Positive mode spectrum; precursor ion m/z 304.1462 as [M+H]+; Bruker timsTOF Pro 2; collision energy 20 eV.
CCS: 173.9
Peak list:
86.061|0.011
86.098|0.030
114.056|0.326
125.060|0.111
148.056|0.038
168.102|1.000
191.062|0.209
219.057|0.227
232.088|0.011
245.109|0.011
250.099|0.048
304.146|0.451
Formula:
C16H18FN3O2
Elucidated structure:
CN(C(=O)CCc1nc(-c2ccc(F)cc2)no1)C1CCC1
